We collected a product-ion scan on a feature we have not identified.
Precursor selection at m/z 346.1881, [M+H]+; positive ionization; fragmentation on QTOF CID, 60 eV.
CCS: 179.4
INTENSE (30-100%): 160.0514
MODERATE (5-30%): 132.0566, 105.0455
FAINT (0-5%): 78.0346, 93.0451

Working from [M+H]+: M = 346.1881 - 1.0073 = 345.1808 Da.
Tolerance 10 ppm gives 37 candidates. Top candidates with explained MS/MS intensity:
C17H23N5O3 +2.1 ppm, 100%
C17H23F4N3 -5.8 ppm, 100%
C22H23N3O -9.5 ppm, 100%
C17H23N5O3 or C17H23F4N3? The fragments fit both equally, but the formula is C17H23N5O3 (+2.1 ppm, RDBE 9).
Observed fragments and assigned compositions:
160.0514 C8H6N3O+, loss of C9H18N2O2
132.0566 C7H6N3+, loss of C10H18N2O3
78.0346 C5H4N+, loss of C12H20N4O3
This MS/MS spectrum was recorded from COC(=O)N1CCC(C(C)NC(=O)c2cnn3ccc(C)nc23)CC1, which has the formula C17H23N5O3.
